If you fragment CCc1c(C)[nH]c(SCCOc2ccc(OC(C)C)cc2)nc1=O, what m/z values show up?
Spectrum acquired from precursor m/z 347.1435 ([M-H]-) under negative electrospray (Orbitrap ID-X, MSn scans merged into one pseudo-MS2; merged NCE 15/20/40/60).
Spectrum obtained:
195.059 / 100
169.044 / 40
151.076 / 14
137.072 / 9
122.049 / 3
108.022 / 60
58.996 / 55
57.976 / 46
41.998 / 7
